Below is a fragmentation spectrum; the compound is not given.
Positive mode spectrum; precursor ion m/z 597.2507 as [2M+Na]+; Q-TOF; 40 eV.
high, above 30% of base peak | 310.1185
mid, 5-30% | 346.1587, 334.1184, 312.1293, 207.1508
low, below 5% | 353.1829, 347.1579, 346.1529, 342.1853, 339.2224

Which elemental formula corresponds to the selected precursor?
C24H42N6NaO6S2+
What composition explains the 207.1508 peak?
C12H19N2O+
What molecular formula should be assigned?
C12H21N3O3S
Contained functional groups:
amide; sulfonamide
SMILES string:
CCn1c(C)cc(C(=O)NCC(C)S(N)(=O)=O)c1C
